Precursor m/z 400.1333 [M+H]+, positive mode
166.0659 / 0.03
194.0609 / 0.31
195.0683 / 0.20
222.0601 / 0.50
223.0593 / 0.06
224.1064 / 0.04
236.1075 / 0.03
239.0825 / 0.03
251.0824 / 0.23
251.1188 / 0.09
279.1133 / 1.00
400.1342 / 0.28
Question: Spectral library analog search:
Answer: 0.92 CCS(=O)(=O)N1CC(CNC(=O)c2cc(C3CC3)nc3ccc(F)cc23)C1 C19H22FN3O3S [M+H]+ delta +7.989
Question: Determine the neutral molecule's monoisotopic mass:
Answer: 399.1253
Question: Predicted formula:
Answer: C20H21N3O4S
Question: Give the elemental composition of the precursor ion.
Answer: C20H22N3O4S+
Question: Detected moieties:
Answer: amide, sulfonamide, benzene ring, pyridine, furan
Question: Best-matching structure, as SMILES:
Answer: CCS(=O)(=O)N1CC(CNC(=O)c2cc(-c3ccco3)nc3ccccc23)C1
Question: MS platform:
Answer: Bruker timsTOF Pro 2
Question: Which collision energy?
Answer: 40 eV
Question: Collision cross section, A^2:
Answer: 189.6
